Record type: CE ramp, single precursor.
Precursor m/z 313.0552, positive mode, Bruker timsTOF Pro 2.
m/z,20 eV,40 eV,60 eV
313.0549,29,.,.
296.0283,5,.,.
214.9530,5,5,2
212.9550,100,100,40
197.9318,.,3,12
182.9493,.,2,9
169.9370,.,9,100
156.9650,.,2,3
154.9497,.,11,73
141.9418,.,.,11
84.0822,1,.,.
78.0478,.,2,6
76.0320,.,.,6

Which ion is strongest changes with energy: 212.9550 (C8H6BrO2+) at the low end, 169.9370 (C6H3BrO+) at the high end.
Adduct	[M+H]+
Formula	C13H17BrN2O2
Smiles	COc1cc(Br)ccc1C(=O)N1CCC(N)CC1
